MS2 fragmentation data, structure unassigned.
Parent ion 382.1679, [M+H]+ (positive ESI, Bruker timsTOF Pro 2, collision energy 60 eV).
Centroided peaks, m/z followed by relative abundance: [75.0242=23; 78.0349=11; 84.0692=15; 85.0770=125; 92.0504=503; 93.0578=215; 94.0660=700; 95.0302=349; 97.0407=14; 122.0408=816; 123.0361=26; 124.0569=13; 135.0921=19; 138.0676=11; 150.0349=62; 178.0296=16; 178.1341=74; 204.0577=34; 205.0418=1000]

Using [M+H]+, the arithmetic 382.1679 - 1.0073 gives 381.1606 Da for M.
Mass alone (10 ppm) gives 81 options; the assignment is C20H20FN5O2, error +1.4 ppm, RDBE 13.
Proposed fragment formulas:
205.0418 C10H6FN2O2+, loss of C10H15N3
204.0577 C10H7FN3O+, loss of C10H14N2O
178.1341 C10H16N3+, loss of C10H5FN2O2
95.0302 C6H4F+, loss of C14H17N5O2
85.0770 C4H9N2+, loss of C16H12FN3O2
Annotated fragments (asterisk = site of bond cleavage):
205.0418 *C(=O)c1nn(-c2ccc(F)cc2)cc1O
178.1341 *N1CCN(Cc2cccnc2)CC1
95.0302 *c1ccc(F)cc1
85.0770 *N1CCN(*)CC1
Final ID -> O=C(c1nn(-c2ccc(F)cc2)cc1O)N1CCN(Cc2cccnc2)CC1 | C20H20FN5O2
